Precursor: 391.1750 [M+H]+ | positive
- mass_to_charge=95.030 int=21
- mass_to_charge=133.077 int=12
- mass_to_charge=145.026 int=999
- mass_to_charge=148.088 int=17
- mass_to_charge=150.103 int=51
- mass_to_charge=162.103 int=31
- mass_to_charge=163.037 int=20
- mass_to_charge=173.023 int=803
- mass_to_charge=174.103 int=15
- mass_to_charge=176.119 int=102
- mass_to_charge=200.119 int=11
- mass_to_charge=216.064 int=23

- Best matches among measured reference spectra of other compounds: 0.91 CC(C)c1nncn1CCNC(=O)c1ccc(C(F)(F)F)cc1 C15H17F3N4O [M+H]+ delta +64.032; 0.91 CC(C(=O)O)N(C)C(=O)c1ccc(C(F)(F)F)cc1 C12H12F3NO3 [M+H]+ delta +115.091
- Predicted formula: C20H21F3N4O
- Key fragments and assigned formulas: 176.119 C10H14N3+, 173.023 C8H4F3O+, 145.026 C7H4F3+
- What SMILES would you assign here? c12cnc(N3CCN(C(=O)c4ccc(C(F)(F)F)cc4)CC3)nc1CCCC2
- Compound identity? 2-{4-[4-(trifluoromethyl)benzoyl]piperazin-1-yl}-5,6,7,8-tetrahydroquinazoline
- MS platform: Bruker timsTOF Pro 2
- Collision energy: 60 eV
- CCS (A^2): 192.6
